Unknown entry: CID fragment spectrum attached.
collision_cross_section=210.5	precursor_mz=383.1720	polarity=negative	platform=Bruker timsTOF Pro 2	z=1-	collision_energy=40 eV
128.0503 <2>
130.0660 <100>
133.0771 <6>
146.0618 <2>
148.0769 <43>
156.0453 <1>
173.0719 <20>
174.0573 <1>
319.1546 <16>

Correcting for [M+HCOO]-, the parent compound comes out at 383.1720 - 44.9982 = 338.1738 Da.
With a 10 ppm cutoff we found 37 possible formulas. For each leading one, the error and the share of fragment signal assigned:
C14H23ClN8 +1.1 ppm, 100%
C19H22N4O2 -1.4 ppm, 100%
C12H22N10S -3.4 ppm, 100%
C15H18N10 +6.5 ppm, 100%
Equally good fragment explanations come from C19H22N4O2 and C15H18N10. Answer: C19H22N4O2, with -1.4 ppm error and RDBE 11.
Annotated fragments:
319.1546 C19H19N4O-, loss of CH4O3
173.0719 C10H9N2O-, loss of C10H14N2O3
148.0769 C9H10NO-, loss of C11H13N3O3
133.0771 C8H9N2-, loss of C12H14N2O4
130.0660 C9H8N-, loss of C11H15N3O4
Substructure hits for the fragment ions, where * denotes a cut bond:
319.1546 *C1Cc2ccccc2C1NC(=O)NCCc1cnc(C2CC2)nc1
173.0719 *NC(=O)NC1c2ccccc2CC1*
148.0769 *NC1c2ccccc2CC1O
133.0771 *Cc1cnc(C2CC2)nc1
Our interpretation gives 1-[2-(2-cyclopropylpyrimidin-5-yl)ethyl]-3-[(1R,2S)-2-hydroxy-2,3-dihydro-1H-inden-1-yl]urea (C19H22N4O2): O=C(NCCc1cnc(C2CC2)nc1)NC1c2ccccc2CC1O
